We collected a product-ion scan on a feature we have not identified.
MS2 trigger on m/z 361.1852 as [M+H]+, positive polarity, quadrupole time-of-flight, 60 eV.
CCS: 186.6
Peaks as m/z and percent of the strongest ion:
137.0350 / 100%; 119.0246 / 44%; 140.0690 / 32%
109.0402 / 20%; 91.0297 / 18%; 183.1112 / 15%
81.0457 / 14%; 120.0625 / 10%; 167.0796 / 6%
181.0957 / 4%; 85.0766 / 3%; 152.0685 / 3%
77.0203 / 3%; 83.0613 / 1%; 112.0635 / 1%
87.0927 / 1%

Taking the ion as [M+H]+, the neutral mass is 361.1852 - 1.0073 = 360.1779 Da.
Of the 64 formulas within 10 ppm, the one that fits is C16H23F3N4O2 (+1.7 ppm, RDBE 6).
Subformula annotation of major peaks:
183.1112 C7H14F3N2+, loss of C9H10N2O2
181.0957 C7H12F3N2+, loss of C9H12N2O2
167.0796 C6H10F3N2+, loss of C10H14N2O2
140.0690 C5H9F3N+, loss of C11H15N3O2
137.0350 C6H5N2O2+, loss of C10H19F3N2
120.0625 C5H8F2N+, loss of C11H16FN3O2
109.0402 C5H5N2O+, loss of C11H19F3N2O
85.0766 C4H9N2+, loss of C12H15F3N2O2
Assign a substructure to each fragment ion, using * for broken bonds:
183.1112 *N1CCN(C(C)C(F)(F)F)CC1
181.0957 *N1CCN(C(C)C(F)(F)F)CC1
167.0796 *C(N1CCN(*)CC1)C(F)(F)F
137.0350 *Oc1ncccc1NC(*)=O
The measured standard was N-[2-(propan-2-yloxy)pyridin-3-yl]-4-(1,1,1-trifluoropropan-2-yl)piperazine-1-carboxamide (C16H23F3N4O2), SMILES CC(C)Oc1ncccc1NC(=O)N1CCN(C(C)C(F)(F)F)CC1.
